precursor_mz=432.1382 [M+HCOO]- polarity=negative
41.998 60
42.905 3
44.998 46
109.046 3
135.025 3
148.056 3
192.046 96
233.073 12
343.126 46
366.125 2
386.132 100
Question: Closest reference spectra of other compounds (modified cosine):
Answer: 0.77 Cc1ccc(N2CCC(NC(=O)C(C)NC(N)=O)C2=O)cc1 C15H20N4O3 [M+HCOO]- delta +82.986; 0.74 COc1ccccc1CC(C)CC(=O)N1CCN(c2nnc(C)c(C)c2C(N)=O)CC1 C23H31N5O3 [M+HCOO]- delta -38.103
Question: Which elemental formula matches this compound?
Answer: C20H19F2N3O3
Question: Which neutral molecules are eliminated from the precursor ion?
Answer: CH2O2 (formic acid from the adduct) to 386.132
Question: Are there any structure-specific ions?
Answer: 41.998 = cyanate
Question: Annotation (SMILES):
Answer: O=C(Cc1cccc(F)c1)NCC(=O)N1CCNC(=O)C1c1ccccc1F
Question: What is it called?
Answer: 2-(3-fluorophenyl)-N-{2-[2-(2-fluorophenyl)-3-oxopiperazin-1-yl]-2-oxoethyl}acetamide
Question: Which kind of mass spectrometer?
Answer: Orbitrap ID-X
Question: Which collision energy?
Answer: NCE 15
